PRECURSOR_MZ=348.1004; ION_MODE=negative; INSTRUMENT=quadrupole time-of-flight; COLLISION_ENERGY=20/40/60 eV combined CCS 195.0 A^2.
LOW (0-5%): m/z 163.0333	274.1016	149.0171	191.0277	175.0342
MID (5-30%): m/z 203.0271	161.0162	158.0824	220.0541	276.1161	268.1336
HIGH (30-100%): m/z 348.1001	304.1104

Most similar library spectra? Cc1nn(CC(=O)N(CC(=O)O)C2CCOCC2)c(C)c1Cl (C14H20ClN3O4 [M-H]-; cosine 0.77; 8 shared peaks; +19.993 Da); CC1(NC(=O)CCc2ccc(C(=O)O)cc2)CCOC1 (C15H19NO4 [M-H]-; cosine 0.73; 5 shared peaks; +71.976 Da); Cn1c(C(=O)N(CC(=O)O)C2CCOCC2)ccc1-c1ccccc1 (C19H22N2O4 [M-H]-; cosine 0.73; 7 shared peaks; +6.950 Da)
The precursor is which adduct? [M-H]-
Determine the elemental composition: C18H20ClNO4
Main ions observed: 304.1104 C17H19ClNO2-, 276.1161 C16H19ClNO-, 268.1336 C17H18NO2-, 220.0541 C12H11ClNO-, 203.0271 C12H8ClO-, 163.0333 C10H8Cl-, 161.0162 C10H6Cl-, 158.0824 C7H12NO3-
List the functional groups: carboxylic acid, amide, benzene ring, aryl chloride
Report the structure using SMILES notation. O=C(O)CN(C(=O)C1C2Cc3c(Cl)cccc3C21)C1CCOCC1
